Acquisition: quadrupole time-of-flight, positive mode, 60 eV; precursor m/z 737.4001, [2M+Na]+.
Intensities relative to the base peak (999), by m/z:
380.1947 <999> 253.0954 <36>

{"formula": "C20H27N3O3", "smiles": "C(C(=O)N1CC(=O)N(C)c2ccccc21)C(C)NC(=O)C1CCCCC1"}
